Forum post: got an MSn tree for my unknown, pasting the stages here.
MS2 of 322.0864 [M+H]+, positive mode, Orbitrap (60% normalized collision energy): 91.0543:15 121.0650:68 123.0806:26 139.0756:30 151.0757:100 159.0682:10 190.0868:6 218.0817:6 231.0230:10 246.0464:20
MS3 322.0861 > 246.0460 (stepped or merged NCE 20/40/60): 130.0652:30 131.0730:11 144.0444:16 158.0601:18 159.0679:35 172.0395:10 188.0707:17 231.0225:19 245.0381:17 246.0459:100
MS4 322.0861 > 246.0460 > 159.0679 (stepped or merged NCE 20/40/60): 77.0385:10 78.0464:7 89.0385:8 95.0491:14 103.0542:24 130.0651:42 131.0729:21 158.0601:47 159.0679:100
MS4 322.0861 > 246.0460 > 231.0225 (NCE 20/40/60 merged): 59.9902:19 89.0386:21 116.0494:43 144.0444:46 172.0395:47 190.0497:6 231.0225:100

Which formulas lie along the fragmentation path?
C14H16N3O4S+ -(C2H6NO2)-> C12H10N2O2S+ -(CH3)-> C11H7N2O2S+
Proposed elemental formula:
C14H15N3O4S
Structure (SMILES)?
COc1ccc(OC)c(-c2cc(=O)[nH]c(=S)n2CC(N)=O)c1
